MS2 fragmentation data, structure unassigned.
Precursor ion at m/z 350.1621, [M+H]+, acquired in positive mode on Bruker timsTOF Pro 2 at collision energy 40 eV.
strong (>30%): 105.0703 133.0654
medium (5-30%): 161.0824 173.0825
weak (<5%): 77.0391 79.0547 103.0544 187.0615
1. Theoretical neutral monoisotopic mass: 349.1539
2. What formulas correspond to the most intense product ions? 173.0825 C9H9N4+; 161.0824 C8H9N4+; 133.0654 C9H9O+; 105.0703 C8H9+; 79.0547 C6H7+
3. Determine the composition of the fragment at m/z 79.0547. C6H7+
4. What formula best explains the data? C19H19N5O2
5. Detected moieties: amide; benzene ring
6. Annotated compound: 2-[(3,5-dimethylphenyl)formamido]-N-[3-(4H-1,2,4-triazol-4-yl)phenyl]acetamide
7. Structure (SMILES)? Cc1cc(C)cc(C(=O)NCC(=O)Nc2cccc(-n3cnnc3)c2)c1
